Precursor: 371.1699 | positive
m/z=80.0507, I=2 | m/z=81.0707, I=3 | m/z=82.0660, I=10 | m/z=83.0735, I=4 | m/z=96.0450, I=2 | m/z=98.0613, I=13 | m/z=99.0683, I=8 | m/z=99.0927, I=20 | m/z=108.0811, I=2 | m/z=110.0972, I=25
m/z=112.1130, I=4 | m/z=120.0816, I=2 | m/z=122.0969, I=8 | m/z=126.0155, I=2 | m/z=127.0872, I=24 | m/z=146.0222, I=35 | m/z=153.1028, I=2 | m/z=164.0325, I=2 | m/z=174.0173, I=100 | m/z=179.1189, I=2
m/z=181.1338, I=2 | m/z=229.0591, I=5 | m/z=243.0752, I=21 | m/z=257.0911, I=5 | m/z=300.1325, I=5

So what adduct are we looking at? [M+H]+. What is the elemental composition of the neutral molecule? C17H21F3N4O2. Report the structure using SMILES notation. C1CC(NC(=O)c2cncc(C(F)(F)F)c2)CCN1C1CCN(C)C1=O. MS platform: Bruker timsTOF Pro 2. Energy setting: 60 eV. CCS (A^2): 188.3.
